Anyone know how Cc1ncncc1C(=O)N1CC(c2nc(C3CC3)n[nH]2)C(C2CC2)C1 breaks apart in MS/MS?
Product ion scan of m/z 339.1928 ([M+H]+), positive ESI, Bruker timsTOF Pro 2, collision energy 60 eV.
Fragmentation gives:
66.034(66); 80.050(29) <C5H6N+>; 93.045(770) <C5H5N2+>; 94.029(107); 94.065(30) <C6H8N+>; 108.082(28) <C7H10N+>; 110.072(129) <C5H8N3+>; 121.041(999) <C6H5N2O+>; 122.072(48) <C6H8N3+>; 123.056(44) <C6H7N2O+>; 123.080(56) <C8H11O+>; 136.088(86) <C7H10N3+>; 148.088(99) <C8H10N3+>; 160.088(57) <C9H10N3+>; 162.103(55) <C9H12N3+>; 174.103(81) <C10H12N3+>; 175.099(28) <C9H11N4+>; 176.118(44) <C10H14N3+>; 186.103(51) <C11H12N3+>; 190.135(123) <C11H16N3+>
Collision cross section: 182.0
